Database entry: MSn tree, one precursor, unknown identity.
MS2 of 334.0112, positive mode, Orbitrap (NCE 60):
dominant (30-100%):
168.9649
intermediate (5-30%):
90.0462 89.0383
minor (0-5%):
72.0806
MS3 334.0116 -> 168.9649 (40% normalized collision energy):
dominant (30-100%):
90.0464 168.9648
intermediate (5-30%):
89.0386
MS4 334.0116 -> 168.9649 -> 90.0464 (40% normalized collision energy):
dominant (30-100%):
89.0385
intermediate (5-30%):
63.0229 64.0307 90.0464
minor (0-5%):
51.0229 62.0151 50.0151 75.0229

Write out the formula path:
C12H17BrNO3S+ -(C5H11NO3S)-> C7H6Br+ -(Br)-> C7H6+
1. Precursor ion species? [M+H]+
2. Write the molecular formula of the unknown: C12H16BrNO3S
3. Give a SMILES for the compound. CCN(C)C(=O)CS(=O)(=O)Cc1ccc(Br)cc1
